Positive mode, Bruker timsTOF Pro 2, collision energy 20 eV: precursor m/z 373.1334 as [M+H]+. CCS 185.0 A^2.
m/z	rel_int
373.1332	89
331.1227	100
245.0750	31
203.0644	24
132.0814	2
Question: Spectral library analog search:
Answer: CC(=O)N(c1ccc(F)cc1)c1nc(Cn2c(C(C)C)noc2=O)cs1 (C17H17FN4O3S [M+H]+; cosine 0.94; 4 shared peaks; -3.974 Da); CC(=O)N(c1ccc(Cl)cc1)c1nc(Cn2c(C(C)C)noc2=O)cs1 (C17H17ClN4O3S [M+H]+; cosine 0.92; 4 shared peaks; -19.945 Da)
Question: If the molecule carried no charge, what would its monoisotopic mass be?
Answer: 372.1256
Question: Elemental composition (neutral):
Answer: C18H20N4O3S
Question: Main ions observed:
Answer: 331.1227 C16H19N4O2S+, 245.0750 C13H13N2OS+, 203.0644 C11H11N2S+
Question: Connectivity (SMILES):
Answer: CC(=O)N(c1ccc(C)cc1)c1nc(Cn2c(C(C)C)noc2=O)cs1
